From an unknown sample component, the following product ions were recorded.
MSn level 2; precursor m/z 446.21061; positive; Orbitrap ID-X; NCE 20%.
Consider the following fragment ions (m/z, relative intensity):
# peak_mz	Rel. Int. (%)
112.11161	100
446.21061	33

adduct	[M+H]+
formula	C23H31N3O4S
smiles	CC1(C)Cc2c(c(C)nc3sc(C(=O)OC)c(NC(=O)CN4CCC(C)CC4)c23)CO1
